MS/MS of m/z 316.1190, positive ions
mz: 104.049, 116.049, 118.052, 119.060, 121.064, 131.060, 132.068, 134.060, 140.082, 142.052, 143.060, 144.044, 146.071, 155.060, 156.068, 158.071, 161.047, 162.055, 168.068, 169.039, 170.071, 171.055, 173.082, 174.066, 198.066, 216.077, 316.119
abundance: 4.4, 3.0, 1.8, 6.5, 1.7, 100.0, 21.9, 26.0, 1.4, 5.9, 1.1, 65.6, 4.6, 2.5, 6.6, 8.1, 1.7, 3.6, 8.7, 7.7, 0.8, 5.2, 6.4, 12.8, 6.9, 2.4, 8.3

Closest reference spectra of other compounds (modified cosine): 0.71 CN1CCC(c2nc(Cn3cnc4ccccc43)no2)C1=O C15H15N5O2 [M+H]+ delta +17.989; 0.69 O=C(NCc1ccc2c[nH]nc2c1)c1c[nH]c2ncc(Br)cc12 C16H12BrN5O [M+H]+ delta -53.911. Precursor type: [M+H]+. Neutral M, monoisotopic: 315.1120. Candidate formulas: C18H21NS2 (+0.6 ppm), C18H13N5O (-0.9 ppm), C10H15ClFN9 (-1.8 ppm), C8H19F2N7S2 (+1.8 ppm); 21 CHNOPSFCl formulas within 5 ppm. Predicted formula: C18H13N5O. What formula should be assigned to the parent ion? C18H14N5O+. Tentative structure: c1cc(-c2nc(Cn3cnc4ccccc43)no2)c2[nH]ccc2c1. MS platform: Orbitrap ID-X. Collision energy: 45% (normalized).
